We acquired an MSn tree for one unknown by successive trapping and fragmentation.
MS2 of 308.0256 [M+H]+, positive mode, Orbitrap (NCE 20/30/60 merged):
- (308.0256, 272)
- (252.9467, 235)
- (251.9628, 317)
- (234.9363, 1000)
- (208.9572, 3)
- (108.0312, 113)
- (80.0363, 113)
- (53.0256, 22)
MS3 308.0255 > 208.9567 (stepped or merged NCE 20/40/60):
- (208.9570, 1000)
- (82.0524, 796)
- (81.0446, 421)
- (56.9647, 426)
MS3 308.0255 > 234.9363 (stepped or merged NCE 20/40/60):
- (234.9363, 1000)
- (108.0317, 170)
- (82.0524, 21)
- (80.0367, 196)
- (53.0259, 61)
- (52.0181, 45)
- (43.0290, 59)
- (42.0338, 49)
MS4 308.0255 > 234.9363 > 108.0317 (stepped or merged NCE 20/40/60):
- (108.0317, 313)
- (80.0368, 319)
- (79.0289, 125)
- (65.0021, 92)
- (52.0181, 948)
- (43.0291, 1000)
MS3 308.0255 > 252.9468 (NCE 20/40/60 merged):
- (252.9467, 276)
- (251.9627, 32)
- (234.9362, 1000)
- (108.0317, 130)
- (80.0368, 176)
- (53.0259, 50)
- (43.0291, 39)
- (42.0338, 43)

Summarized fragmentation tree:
C9H15IN3O+ -(C5H9NO)-> C4H6IN2+
C9H15IN3O+ -(C4H11N)-> C5H4IN2O+ -(I)-> C5H4N2O+
{"formula": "C9H14IN3O", "smiles": "CCC(C)NC(=O)c1nn(C)cc1I", "name": "N-(sec-butyl)-4-iodo-1-methyl-1H-pyrazole-3-carboxamide"}
